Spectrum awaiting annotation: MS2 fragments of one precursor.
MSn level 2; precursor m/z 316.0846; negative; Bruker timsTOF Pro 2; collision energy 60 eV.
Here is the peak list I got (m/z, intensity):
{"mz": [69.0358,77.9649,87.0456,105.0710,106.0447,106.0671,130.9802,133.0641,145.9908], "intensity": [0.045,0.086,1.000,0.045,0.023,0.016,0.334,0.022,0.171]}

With [M-H]- as the ion type, we get M = 316.0846 + 1.0073 = 317.0919.
Searched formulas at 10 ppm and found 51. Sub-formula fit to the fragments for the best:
C11H18F3NO4S +3.2 ppm, 99%
C11H21F2NO3S2 -3.8 ppm, 96%
C9H15N7O4S +4.0 ppm, 100%
C13H19NO6S -4.5 ppm, 100%
C14H17F2NO3S +6.8 ppm, 100%
Candidates C13H19NO6S and C9H15N7O4S share identical fragment coverage; final call C13H19NO6S (-4.5 ppm, RDBE 5).
Identify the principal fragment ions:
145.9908 C4H4NO3S-, loss of C9H14O3
130.9802 C4H3O3S-, loss of C9H15NO3
105.0710 C8H9-, loss of C5H9NO6S
87.0456 C4H7O2-, loss of C9H11NO4S
77.9649 NO2S-, loss of C13H18O4
69.0358 C4H5O-, loss of C9H13NO5S
The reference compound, CC(C)(C(=O)O)C1(O)CCN(S(=O)(=O)c2ccoc2)CC1, has the formula C13H19NO6S.
